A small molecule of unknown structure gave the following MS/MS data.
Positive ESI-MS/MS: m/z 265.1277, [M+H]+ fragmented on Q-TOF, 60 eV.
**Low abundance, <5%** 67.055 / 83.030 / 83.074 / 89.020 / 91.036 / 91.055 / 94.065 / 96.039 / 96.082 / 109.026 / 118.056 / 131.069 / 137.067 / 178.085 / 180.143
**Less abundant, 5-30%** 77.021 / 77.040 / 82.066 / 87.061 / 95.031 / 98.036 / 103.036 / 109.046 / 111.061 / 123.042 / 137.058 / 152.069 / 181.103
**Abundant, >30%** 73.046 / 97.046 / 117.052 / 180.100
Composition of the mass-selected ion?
C10H16F3N4O+
Annotated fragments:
180.100 C8H13F3N+; 152.069 C6H9F3N+; 123.042 C5H6F3+; 117.052 C6H7F2+; 98.036 C3H4N3O+; 82.066 C5H8N+; 77.021 C3H3F2+; 73.046 C4H6F+
Molecular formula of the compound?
C10H15F3N4O
What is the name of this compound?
5-{[3-(2,2,2-trifluoroethyl)piperidin-1-yl]methyl}-2,3-dihydro-1H-1,2,4-triazol-3-one
Connectivity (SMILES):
O=c1nc(CN2CCCC(CC(F)(F)F)C2)[nH][nH]1
